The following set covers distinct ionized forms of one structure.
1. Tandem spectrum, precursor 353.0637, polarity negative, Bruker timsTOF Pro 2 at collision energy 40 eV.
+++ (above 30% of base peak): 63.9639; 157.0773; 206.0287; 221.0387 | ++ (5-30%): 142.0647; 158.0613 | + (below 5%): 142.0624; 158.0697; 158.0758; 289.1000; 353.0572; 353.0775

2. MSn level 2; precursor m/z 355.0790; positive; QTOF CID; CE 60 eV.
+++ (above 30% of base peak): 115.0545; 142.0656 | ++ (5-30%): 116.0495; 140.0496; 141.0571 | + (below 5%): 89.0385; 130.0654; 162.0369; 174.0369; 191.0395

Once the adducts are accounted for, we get 354.0710 from 353.0637 as [M-H]-, 354.0717 from 355.0790 as [M+H]+.
Question: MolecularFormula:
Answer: C15H18N2O4S2
Question: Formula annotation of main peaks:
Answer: from the [M-H]- precursor, 289.1000 C15H17N2O2S-, 221.0387 C10H9N2O2S-, 206.0287 C10H8NO2S-, 142.0647 C10H8N-, 63.9639 O2S-
Question: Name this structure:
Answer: N-[(1,1-dioxo-1lambda6-thiolan-3-yl)methyl]-3-methylquinoline-8-sulfonamide
Question: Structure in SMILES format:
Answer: Cc1cnc2c(S(=O)(=O)NCC3CCS(=O)(=O)C3)cccc2c1
